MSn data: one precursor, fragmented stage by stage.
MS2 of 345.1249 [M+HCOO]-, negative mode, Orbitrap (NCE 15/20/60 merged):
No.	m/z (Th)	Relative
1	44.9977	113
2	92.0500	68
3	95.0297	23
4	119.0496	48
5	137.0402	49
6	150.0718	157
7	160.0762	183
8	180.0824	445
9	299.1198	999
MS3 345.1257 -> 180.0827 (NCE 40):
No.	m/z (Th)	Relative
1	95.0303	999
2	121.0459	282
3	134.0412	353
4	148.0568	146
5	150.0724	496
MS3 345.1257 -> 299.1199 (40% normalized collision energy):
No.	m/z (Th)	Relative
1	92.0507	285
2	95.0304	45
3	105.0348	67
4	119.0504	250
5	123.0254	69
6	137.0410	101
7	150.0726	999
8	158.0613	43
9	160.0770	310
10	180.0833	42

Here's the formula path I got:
C18H18FN2O4- -(C8H7NO3)-> C10H11FNO-
C18H18FN2O4- -(CH2O2)-> C17H16FN2O2-
FORMULA: C17H17FN2O2
SMILES: N1(C(=O)Nc2ccccc2)CCOC(c2ccc(F)cc2)C1
